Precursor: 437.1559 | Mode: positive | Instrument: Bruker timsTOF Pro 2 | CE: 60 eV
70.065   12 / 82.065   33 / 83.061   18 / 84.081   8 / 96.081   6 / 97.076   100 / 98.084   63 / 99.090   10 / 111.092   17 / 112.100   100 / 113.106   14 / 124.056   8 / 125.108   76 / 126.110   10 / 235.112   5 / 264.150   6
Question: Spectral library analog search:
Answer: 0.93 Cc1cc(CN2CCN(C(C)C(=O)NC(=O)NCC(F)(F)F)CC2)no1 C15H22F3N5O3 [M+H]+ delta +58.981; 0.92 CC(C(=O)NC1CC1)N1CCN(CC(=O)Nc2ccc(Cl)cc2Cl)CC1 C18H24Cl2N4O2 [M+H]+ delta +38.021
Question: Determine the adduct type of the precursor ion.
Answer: [M+H]+
Question: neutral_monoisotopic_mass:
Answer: 436.1478
Question: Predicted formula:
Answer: C21H23ClF2N4O2
Question: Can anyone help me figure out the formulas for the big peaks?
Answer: 125.108 C7H13N2+; 112.100 C6H12N2+; 97.076 C5H9N2+
Question: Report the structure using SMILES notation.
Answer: CC(C(=O)Nc1ccc(F)cc1Cl)N1CCN(CC(=O)Nc2cccc(F)c2)CC1
